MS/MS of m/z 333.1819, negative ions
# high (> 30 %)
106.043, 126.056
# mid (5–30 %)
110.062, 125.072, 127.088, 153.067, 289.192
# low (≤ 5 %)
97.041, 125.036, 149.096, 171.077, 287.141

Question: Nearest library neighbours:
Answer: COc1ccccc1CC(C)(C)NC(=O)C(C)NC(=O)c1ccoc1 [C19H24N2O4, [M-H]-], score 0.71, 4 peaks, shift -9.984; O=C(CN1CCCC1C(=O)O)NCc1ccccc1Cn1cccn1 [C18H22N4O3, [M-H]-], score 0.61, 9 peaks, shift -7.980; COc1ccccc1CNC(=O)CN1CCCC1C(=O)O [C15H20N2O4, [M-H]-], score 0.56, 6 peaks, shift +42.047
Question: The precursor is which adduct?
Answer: [M-H]-
Question: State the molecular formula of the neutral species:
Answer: C18H26N2O4
Question: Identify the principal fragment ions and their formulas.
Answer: 289.192 C17H25N2O2-; 153.067 C7H9N2O2-; 127.088 C6H11N2O-; 126.056 C6H8NO2-; 125.072 C6H9N2O-; 125.036 C5H5N2O2-; 110.062 C6H8NO-; 106.043 C7H6O-
Question: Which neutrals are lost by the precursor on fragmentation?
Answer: CO2 (carbon dioxide) to 289.192
Question: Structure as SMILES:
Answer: OC(=O)C1CCCN1CC(=O)NCCc1ccc(OC(C)C)cc1
Question: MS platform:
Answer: Bruker timsTOF Pro 2
Question: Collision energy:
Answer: 40 eV
Question: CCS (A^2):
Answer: 182.7
